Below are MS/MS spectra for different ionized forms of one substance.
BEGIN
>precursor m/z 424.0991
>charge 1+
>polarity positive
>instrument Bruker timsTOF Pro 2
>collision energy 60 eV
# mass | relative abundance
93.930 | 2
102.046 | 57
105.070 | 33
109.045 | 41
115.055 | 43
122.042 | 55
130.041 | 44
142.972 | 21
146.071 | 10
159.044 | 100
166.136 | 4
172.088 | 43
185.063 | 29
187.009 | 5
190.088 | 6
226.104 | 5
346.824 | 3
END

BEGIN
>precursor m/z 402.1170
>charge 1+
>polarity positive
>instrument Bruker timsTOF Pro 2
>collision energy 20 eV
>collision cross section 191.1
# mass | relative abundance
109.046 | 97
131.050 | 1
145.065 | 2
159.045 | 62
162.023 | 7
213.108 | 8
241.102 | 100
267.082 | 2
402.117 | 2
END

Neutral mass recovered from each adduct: 401.1099 from 424.0991 as [M+Na]+; 401.1097 from 402.1170 as [M+H]+.
Give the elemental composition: C21H20FNO4S. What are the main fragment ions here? from the [M+Na]+ precursor, 159.044 C10H7O2+, 109.045 C7H6F+, 105.070 C8H9+, 102.046 C8H6+. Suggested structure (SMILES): Cc1c(C(=O)N(Cc2ccccc2F)C2CCS(=O)(=O)C2)oc2ccccc12.
